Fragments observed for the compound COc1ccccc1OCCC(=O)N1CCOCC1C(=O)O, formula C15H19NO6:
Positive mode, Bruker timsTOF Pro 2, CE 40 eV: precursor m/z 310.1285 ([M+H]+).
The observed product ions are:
+ (0-5%): 77.0386 [C6H5+] 84.0445 [C4H6NO+] 109.0657 [C7H9O+] 112.0758 [C6H10NO+] 140.0717 [C7H10NO2+] 158.0820 [C7H12NO3+] 179.0709 [C10H11O3+]
++ (5-30%): 112.0403 [C5H6NO2+] 121.0290 [C7H5O2+]
+++ (30-100%): 86.0605 [C4H8NO+] 122.0371 [C7H6O2+] 130.0506 [C5H8NO3+] 132.0665 [C5H10NO3+] 137.0606 [C8H9O2+] 186.0770 [C8H12NO4+]
